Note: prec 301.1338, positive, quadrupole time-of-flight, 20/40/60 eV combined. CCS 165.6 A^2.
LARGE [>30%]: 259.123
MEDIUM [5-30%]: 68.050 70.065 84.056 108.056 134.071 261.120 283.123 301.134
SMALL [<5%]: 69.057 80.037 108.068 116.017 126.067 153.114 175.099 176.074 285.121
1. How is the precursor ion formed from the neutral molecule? [M+H]+
2. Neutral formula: C12H20N4O3S
3. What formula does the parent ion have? C12H21N4O3S+
4. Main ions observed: 283.123 C12H19N4O2S+, 259.123 C10H19N4O2S+, 70.065 C4H8N+
5. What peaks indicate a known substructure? 70.065 = pyrrolinium (proline/pyrrolidine immonium)
6. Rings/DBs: 5
7. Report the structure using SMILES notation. CCCS(=O)(=O)N1CCC(n2ccc(NC(C)=O)n2)C1
